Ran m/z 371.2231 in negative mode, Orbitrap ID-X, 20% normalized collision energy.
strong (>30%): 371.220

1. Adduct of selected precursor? [M-H]-
2. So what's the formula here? C23H32O4
3. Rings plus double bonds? 8
